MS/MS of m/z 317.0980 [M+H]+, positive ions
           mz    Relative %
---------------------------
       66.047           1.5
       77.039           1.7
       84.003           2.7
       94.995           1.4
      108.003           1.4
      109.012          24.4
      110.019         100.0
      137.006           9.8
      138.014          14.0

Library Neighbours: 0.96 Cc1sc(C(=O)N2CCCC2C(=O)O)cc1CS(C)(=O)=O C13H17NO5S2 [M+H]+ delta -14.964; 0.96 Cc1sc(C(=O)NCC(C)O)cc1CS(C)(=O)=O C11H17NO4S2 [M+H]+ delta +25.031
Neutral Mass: 316.0915
Candidate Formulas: C11H22FO5PS (-0.7 ppm), C13H20N2O3S2 (-2.6 ppm), C13H17FN2O4S (+4.5 ppm); 63 CHNOPSFCl formulas within 10 ppm
Formula: C13H20N2O3S2
Rdbe: 5
Smiles: CS(=O)(=O)Cc1cc(C(=O)N2CCNC(C)C2)sc1C
Instrument: Bruker timsTOF Pro 2
Collision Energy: 60 eV
Ccs: 175.0
